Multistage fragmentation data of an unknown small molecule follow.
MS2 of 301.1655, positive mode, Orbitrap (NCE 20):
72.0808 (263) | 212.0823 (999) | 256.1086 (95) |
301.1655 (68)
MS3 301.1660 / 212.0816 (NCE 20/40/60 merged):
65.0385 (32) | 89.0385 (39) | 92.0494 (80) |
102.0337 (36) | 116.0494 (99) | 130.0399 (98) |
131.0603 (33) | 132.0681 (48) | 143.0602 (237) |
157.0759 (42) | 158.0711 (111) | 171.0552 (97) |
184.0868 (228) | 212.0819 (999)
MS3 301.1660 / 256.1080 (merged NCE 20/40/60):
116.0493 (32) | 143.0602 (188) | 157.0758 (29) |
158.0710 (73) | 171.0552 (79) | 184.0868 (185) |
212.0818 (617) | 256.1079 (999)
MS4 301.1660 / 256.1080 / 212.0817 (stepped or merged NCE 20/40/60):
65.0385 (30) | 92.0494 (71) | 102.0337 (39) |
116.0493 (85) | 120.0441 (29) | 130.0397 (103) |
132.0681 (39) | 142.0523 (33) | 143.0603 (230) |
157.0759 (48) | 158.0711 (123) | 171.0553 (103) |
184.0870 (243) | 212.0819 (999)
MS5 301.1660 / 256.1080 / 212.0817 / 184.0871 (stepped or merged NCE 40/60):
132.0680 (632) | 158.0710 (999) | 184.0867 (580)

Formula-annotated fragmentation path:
C16H21N4O2+, minus C4H11NO gives C12H10N3O+
C16H21N4O2+, minus C2H7N gives C14H14N3O2+, minus C2H4O gives C12H10N3O+, minus CO gives C11H10N3+
Adduct	[M+H]+
Formula	C16H20N4O2
Smiles	Cc1nn2c3ccccc3n(C)c2c1C(=O)OCCN(C)C
Name	2-(dimethylamino)ethyl 2,4-dimethyl-4H-pyrazolo[1,5-a]benzimidazole-3-carboxylate
